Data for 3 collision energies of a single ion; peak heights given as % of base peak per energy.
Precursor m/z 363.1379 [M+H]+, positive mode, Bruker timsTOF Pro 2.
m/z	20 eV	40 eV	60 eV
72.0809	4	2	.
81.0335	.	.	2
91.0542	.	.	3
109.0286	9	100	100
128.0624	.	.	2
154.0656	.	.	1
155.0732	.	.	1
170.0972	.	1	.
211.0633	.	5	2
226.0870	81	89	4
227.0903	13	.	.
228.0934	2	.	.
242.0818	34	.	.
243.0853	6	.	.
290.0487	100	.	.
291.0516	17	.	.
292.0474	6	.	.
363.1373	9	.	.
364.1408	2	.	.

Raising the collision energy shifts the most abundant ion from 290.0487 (C14H12NO4S+) to 109.0286 (C6H5O2+).
1. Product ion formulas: 290.0487 C14H12NO4S+; 226.0870 C14H12NO2+; 109.0286 C6H5O2+
2. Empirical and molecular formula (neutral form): C18H22N2O4S
3. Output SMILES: CCN(CC)S(=O)(=O)c1ccc2c(c1)CCN2C(=O)c1occc1C
